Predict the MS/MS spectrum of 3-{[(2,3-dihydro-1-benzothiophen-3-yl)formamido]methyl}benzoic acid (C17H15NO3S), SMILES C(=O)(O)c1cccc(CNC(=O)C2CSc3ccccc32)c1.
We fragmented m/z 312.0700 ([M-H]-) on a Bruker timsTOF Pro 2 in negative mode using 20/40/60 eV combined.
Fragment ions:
mass/charge	Rel. Int.
312.0705	100
135.0272	94
268.0805	42
176.0351	22
225.0742	11
133.0111	9
222.0924	5
132.0452	5
150.0558	5
131.0373	5
178.0324	3
224.0669	3
Collision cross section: 176.3
